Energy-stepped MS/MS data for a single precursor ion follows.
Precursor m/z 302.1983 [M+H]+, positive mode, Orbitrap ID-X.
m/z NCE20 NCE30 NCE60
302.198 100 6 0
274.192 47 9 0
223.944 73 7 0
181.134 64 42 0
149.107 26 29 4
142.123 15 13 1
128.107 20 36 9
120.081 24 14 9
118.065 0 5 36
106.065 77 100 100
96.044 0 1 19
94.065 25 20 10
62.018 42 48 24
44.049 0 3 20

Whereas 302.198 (C16H24N5O+) is the most intense fragment under gentle conditions, 106.065 (C7H8N+) prevails under harsh ones.
{"fragments": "128.107 C7H14NO+; 106.065 C7H8N+; 96.044 C5H6NO+; 94.065 C6H8N+; 44.049 C2H6N+", "formula": "C16H23N5O", "smiles": "COC1CCN(Cc2cn(CCc3ccccn3)nn2)CC1"}
